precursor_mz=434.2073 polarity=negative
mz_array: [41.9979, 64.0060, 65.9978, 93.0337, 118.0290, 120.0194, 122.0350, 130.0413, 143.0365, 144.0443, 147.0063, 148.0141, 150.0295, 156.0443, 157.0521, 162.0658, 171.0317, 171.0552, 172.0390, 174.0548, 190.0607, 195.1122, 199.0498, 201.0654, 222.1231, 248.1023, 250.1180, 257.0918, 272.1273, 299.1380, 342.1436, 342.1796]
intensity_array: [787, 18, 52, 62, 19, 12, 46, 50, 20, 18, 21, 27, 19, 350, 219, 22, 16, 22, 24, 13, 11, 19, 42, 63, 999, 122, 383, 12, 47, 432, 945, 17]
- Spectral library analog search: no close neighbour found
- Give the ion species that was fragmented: [M-H]-
- Determine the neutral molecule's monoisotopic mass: 435.2158
- Formula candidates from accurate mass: C18H34FN5O2S2 (+1.8 ppm), C25H29N3O4 (-2.8 ppm), C17H31ClFN7O3 (-3.5 ppm), C13H26F5N9O2 (+3.7 ppm); 57 CHNOPSFCl formulas within 5 ppm
- Which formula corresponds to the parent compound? C25H29N3O4
- Assign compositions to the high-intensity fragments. 342.1436 C18H20N3O4-, 299.1380 C17H19N2O3-, 250.1180 C12H16N3O3-, 222.1231 C11H16N3O2-, 201.0654 C11H9N2O2-, 156.0443 C10H6NO-, 93.0337 C6H5O-, 41.9979 CNO-
- Enter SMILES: CC(C)OCCCN1CC2=C(C1=O)C(c1ccc(OCc3ccccc3)cc1)NC(=O)N2
- What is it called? 4-(4-(benzyloxy)phenyl)-6-(3-isopropoxypropyl)-3,4,6,7-tetrahydro-1H-pyrrolo(3,4-d)pyrimidine-2,5-dione
- MS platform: Orbitrap ID-X
- Energy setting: NCE 60
